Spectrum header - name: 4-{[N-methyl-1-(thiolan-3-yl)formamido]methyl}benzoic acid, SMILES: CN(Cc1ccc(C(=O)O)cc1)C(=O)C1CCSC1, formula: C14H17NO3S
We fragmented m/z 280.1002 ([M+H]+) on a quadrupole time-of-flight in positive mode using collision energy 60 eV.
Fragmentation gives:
77.039, 0.353 <C6H5+> / 79.054, 0.095 <C6H7+> / 85.011, 0.038 <C4H5S+> / 87.027, 0.187 <C4H7S+> / 105.034, 0.032 <C7H5O+> / 107.050, 1.000 <C7H7O+> / 135.044, 0.123 <C8H7O2+>.
